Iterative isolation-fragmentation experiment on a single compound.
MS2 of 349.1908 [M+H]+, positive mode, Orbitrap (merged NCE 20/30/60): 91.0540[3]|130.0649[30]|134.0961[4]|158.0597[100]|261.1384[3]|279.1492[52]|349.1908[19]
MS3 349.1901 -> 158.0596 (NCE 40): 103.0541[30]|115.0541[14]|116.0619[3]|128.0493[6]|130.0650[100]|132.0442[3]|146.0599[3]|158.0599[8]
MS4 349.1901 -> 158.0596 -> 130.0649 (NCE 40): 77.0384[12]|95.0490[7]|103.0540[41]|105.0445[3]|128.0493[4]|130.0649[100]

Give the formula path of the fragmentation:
C22H25N2O2+ -(C12H17NO)-> C10H8NO+ -(CO)-> C9H8N+
Which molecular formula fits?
C22H24N2O2
Assigned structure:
CCCC(=O)N(Cc1cc2ccccc2[nH]c1=O)c1ccc(C)c(C)c1
Putative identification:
N-(3,4-dimethylphenyl)-N-[(2-hydroxyquinolin-3-yl)methyl]butanamide
